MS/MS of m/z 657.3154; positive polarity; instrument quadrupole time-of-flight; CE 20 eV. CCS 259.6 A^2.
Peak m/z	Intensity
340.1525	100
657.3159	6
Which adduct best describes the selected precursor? [2M+Na]+. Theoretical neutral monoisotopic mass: 317.1627. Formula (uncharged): C18H23NO4. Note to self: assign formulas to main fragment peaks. 340.1525 C18H23NNaO4+. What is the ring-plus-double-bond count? 8.
